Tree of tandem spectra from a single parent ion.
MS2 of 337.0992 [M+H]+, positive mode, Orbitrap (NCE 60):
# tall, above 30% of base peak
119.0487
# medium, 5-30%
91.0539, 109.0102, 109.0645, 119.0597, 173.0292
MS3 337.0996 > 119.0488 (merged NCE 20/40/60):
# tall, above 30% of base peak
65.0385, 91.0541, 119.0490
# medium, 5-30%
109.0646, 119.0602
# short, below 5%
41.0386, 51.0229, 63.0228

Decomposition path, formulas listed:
C19H17N2O2S+ -(C11H10N2OS)-> C8H7O+
Q: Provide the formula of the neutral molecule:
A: C19H16N2O2S
Q: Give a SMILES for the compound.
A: Cc1cccc(C(=O)N2N=C(c3ccco3)CC2c2cccs2)c1
